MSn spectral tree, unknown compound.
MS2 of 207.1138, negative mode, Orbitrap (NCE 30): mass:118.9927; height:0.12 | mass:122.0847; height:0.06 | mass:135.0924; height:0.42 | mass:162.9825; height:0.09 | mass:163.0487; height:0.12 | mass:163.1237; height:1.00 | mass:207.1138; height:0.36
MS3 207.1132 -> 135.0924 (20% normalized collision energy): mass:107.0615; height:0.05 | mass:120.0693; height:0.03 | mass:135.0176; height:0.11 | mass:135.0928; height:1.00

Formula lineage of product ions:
C11H15N2O2- -(C3H4O2)-> C8H11N2-
ADDUCT	[M-H]-
FORMULA	C11H16N2O2
SMILES	CC(C)c1nc2c([nH]1)CC(C(=O)O)CC2
